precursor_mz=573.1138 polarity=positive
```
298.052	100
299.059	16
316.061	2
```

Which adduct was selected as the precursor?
[2M+Na]+
State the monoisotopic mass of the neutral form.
275.0616
So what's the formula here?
C14H13NO3S
Instrument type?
Bruker timsTOF Pro 2
Collision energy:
20/40 eV combined
